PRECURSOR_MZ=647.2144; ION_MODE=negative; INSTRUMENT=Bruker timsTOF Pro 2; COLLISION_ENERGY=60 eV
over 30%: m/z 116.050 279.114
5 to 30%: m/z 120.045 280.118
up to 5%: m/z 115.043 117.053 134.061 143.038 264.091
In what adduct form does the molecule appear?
[2M-H]-
Neutral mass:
324.1110
What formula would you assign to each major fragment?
279.114 C17H15N2O2-; 120.045 C7H6NO-; 116.050 C8H6N-
Identify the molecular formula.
C18H16N2O4
Structural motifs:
carboxylic acid, amide, methoxy, benzene ring, indole
Suggested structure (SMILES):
COc1ccc(C(NC(=O)c2cc3ccccc3[nH]2)C(=O)O)cc1
